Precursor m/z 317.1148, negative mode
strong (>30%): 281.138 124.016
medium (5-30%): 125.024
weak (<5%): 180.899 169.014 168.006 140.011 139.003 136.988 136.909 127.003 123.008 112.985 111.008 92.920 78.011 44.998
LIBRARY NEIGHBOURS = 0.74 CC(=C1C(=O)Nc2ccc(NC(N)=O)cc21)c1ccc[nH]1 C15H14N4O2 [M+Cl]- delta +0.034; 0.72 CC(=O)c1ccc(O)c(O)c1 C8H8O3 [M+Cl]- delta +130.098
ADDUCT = [M+Cl]-
NEUTRAL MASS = 282.1467
FORMULA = C15H22O5
FRAGMENTS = 281.138 C15H21O5-; 169.014 C7H5O5-; 140.011 C6H4O4-; 125.024 C6H5O3-; 124.016 C6H4O3-
CLASS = Benzene and substituted derivatives / Benzoic acids and derivatives
NAME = Octyl gallate
SMILES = CCCCCCCCOC(=O)c1cc(O)c(O)c(O)c1
INSTRUMENT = Orbitrap ID-X
COLLISION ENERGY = NCE 15/20/60 merged
